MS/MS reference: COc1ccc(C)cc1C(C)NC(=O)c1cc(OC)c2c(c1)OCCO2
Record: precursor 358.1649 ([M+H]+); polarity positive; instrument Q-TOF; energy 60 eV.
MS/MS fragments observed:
# High, over 30%
91.054 [C7H7+]	117.070 [C9H9+]	119.086 [C9H11+]	134.073 [C9H10O+]
# Mid, 5 to 30%
77.039 [C6H5+]	79.055 [C6H7+]	93.070 [C7H9+]	103.055 [C8H7+]	104.062 [C8H8+]	115.055 [C9H7+]	119.049 [C8H7O+]	133.065 [C9H9O+]	149.097 [C10H13O+]	193.050 [C10H9O4+]
# Low, up to 5%
95.050 [C6H7O+]	107.013 [C6H3O2+]	136.052 [C8H8O2+]	137.024 [C7H5O3+]	165.055 [C9H9O3+]	167.071 [C9H11O3+]
CCS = 191.3
